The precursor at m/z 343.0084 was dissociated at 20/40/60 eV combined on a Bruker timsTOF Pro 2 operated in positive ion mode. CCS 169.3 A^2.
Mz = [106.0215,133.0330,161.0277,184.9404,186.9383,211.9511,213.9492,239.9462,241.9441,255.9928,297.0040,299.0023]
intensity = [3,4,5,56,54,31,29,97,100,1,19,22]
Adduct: [M+H]+
Neutral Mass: 342.0015
Formula: C13H12BrFN2O3
Fragments: 297.0040 C12H11BrFN2O+, 239.9462 C9H4BrFNO+, 211.9511 C8H4BrFN+, 161.0277 C9H4FNO+, 133.0330 C8H4FN+
Smiles: CCC(NC(=O)c1cc2c(F)c(Br)ccc2[nH]1)C(=O)O
